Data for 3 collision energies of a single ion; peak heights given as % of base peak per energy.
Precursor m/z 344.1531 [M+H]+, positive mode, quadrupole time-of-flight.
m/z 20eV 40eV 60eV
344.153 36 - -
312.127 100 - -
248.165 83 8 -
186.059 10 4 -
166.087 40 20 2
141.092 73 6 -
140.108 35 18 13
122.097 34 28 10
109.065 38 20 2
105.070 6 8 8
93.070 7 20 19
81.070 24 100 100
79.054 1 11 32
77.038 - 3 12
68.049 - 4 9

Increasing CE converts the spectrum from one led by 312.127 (C15H22NO4S+) to one led by 81.070 (C6H9+).
- Main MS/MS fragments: 312.127 C15H22NO4S+; 141.092 C8H13O2+; 140.108 C8H14NO+; 122.097 C8H12N+; 109.065 C7H9O+; 93.070 C7H9+; 81.070 C6H9+; 79.054 C6H7+
- Which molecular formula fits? C16H25NO5S
- Name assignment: methyl 2-({2-hydroxy-4-azatricyclo[4.2.1.0,3,7]nonan-4-yl}sulfonyl)cyclohexane-1-carboxylate
- Predicted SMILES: COC(=O)C1CCCCC1S(=O)(=O)N1CC2CC3CC2C1C3O
